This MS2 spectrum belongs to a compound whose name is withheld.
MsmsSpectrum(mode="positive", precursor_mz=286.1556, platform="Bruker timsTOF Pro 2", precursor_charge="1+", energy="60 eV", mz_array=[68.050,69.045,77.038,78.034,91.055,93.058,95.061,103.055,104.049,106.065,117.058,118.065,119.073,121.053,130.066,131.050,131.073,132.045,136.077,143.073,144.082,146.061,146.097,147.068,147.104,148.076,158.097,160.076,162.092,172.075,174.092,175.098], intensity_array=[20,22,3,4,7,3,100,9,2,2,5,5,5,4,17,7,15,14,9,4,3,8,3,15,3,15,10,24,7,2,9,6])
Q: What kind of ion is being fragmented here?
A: [M+H]+
Q: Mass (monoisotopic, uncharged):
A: 285.1477
Q: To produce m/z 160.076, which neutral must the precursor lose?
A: C6H10N2O
Q: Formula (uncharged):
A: C16H19N3O2
Q: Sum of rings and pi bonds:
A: 9
Q: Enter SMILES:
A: COc1cccc2c1N(C(=O)C(C)n1cccn1)CCC2
